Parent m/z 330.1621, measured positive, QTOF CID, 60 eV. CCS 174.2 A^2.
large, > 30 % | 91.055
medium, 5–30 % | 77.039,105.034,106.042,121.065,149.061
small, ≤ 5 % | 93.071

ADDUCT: [M+H]+
FORMULA: C18H20FN3O2
SMILES: C1CN(c2ncccc2F)CCN1C(=O)c1ccc(C)c(OC)c1
NAME: 1-(3-fluoropyridin-2-yl)-4-(3-methoxy-4-methylbenzoyl)piperazine
